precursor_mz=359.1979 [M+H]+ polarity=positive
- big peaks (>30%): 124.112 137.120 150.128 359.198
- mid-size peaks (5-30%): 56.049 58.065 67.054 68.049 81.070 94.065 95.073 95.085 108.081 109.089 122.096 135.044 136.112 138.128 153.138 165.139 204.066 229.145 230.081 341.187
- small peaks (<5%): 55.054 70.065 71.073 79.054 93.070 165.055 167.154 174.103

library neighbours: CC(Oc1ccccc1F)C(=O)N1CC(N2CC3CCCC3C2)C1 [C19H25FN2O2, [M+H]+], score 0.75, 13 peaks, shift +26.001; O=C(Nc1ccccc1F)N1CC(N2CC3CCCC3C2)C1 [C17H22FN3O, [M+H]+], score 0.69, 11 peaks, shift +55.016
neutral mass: 358.1893
formula: C20H26N2O4
smiles: CC(Oc1ccc2c(c1)OCO2)C(=O)N1CC(N2CC3CCCC3C2)C1
instrument: Orbitrap ID-X, MSn scans merged into one pseudo-MS2
collision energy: NCE 20/30/40/60 merged
